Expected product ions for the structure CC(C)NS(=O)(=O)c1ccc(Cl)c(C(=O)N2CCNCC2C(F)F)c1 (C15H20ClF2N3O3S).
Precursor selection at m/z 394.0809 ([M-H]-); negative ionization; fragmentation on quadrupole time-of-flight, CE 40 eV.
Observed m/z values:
| m/z | rel. int. | ion |
|---|---|---|
| 394.080 | 72 | C15H19ClF2N3O3S- |
| 374.077 | 100 | C15H18ClFN3O3S- |
| 354.069 | 37 | C15H17ClN3O3S- |
| 338.098 | 23 | C15H17FN3O3S- |
| 325.042 | 74 | C14H14ClN2O3S- |
| 318.092 | 16 | C15H16N3O3S- |
| 257.016 | 53 | C10H10ClN2O2S- |
| 254.130 | 36 |  |
| 238.098 | 14 |  |
| 235.064 | 18 | C12H12ClN2O- |
| 233.048 | 19 | C12H10ClN2O- |
| 232.041 | 19 |  |
| 232.021 | 16 | C9H11ClNO2S- |
| 231.032 | 19 | C12H8ClN2O- |
| 217.077 | 27 |  |
| 216.070 | 34 |  |
| 196.066 | 16 |  |
| 193.053 | 17 | C10H10ClN2- |
| 122.027 | 22 | C3H8NO2S- |
| 120.012 | 20 | C3H6NO2S- |
CCS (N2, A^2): 186.0
